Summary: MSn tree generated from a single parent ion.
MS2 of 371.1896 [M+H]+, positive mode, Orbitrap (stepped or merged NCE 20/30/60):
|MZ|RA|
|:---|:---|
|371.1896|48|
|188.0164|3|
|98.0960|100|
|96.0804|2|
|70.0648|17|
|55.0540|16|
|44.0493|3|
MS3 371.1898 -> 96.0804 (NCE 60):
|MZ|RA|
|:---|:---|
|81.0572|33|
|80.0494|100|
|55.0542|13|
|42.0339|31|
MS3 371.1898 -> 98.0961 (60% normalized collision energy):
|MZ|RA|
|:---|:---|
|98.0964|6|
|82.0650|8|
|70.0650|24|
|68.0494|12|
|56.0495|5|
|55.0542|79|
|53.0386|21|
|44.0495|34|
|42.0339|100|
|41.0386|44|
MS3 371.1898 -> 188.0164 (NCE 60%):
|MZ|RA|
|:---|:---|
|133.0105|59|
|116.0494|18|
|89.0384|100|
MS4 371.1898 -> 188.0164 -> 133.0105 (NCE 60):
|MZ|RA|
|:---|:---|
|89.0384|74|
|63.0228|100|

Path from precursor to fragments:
C20H27N4OS+ -(C14H17N3OS)-> C6H10N+
C20H27N4OS+ -(C14H15N3OS)-> C6H12N+
C20H27N4OS+ -(C10H21N3)-> C10H6NOS+ -(C2HNO)-> C8H5S+
Q: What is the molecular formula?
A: C20H26N4OS
Q: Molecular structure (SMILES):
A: CN1CCC(N2CCN(C(=O)c3ccc(-c4cccs4)nc3)CC2)CC1
Q: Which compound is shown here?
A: 1-(1-METHYLPIPERIDIN-4-YL)-4-[6-(THIOPHEN-2-YL)PYRIDINE-3-CARBONYL]PIPERAZINE
